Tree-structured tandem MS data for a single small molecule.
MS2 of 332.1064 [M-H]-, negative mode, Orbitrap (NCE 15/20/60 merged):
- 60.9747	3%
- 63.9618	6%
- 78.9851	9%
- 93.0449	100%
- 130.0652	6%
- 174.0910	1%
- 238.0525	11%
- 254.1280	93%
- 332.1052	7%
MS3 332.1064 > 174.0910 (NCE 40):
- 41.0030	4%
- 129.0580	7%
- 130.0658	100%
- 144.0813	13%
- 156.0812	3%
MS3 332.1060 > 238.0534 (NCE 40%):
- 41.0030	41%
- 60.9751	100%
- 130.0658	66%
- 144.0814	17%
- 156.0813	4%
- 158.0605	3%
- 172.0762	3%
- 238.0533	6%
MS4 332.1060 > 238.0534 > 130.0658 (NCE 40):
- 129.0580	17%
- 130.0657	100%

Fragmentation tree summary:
C16H18N3O3S- -(C5H6N2)-> C11H12NO3S- -(C2H4O3S)-> C9H8N-
Question: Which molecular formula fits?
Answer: C16H19N3O3S
Question: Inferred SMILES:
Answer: Cc1ccc(C)c(N(CC(=O)Nc2cccnc2)S(C)(=O)=O)c1
